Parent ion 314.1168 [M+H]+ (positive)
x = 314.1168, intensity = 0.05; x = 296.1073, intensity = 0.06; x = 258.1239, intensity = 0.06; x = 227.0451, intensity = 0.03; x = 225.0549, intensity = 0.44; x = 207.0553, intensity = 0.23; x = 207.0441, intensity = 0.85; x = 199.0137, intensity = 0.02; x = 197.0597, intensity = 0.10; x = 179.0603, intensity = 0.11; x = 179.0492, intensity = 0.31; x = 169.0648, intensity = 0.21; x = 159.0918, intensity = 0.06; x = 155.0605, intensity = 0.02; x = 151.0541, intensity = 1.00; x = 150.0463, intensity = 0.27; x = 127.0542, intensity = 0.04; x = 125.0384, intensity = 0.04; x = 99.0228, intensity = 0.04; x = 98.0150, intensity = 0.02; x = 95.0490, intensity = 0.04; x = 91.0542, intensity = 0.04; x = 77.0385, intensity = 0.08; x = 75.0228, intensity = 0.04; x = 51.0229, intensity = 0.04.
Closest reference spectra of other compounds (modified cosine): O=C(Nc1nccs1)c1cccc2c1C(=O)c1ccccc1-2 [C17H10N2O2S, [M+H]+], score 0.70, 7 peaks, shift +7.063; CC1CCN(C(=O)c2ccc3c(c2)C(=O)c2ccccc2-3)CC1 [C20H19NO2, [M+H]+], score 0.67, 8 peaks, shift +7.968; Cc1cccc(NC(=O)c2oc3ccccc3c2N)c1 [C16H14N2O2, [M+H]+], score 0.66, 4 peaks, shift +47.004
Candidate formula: C21H15NO2
Q: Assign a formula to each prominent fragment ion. 207.0441 C14H7O2+; 179.0492 C13H7O+; 151.0541 C12H7+
Resolved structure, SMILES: Cc1cccc(NC(=O)c2cccc3c2C(=O)c2ccccc2-3)c1
Instrument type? Orbitrap ID-X, MSn scans merged into one pseudo-MS2
Energy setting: merged NCE 20/30/40/60
